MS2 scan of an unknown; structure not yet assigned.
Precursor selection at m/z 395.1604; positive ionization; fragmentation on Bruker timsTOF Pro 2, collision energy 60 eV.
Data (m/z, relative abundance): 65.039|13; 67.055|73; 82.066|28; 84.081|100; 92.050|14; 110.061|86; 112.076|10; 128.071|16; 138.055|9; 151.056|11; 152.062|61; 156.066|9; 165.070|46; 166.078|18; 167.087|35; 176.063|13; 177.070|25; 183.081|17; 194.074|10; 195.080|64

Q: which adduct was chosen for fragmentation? [M+H]+. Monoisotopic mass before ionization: 394.1529. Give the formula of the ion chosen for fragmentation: C22H23N2O5+. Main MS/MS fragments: 195.080 C14H11O+, 152.062 C12H8+, 110.061 C6H8NO+, 84.081 C5H10N+, 67.055 C5H7+. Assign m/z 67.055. C5H7+. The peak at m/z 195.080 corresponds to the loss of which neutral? C8H12N2O4. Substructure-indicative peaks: 84.081 = tetrahydropyridinium (piperidine type). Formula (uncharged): C22H22N2O5. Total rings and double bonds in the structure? 13. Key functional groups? carboxylic acid; amide; benzene ring; piperidine. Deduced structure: O=C(Nc1cccc(-c2ccc3c(c2)CCO3)c1)C(=O)N1CCC(C(=O)O)CC1. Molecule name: 1-({[3-(2,3-dihydro-1-benzofuran-5-yl)phenyl]carbamoyl}carbonyl)piperidine-4-carboxylic acid.
